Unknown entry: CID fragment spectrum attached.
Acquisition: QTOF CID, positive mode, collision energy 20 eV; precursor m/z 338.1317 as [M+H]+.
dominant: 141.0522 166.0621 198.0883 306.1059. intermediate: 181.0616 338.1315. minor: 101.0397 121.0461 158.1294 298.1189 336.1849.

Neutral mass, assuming [M+H]+: 338.1317 - 1.0073 = 337.1244 Da.
With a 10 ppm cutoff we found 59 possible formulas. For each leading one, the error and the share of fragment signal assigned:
C11H15N9O4 -0.8 ppm, 99%
C13H18F3N3O4 -1.5 ppm, 99%
C16H17F2N3O3 +1.9 ppm, 99%
Fragments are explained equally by C16H17F2N3O3 and C11H15N9O4; identified formula C16H17F2N3O3 (+1.9 ppm, RDBE 9).
Assigned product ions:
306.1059 C15H14F2N3O2+, loss of methanol (CH4O)
198.0883 C8H12N3O3+, loss of C8H6F2
181.0616 C8H9N2O3+, loss of C8H9F2N
141.0522 C8H7F2+, loss of C8H11N3O3
Pretty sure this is COCCn1nc(C(=O)NC(C)c2cc(F)ccc2F)ccc1=O - formula checks out as C16H17F2N3O3.
